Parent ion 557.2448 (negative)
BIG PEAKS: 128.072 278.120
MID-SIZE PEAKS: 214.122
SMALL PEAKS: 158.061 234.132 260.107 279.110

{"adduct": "[2M-H]-", "formula": "C15H18FNO3", "smiles": "CC(C(=O)N1CCCCC1C(=O)O)c1ccccc1F", "instrument": "Bruker timsTOF Pro 2", "collision_energy": "40 eV", "ccs": "225.6"}
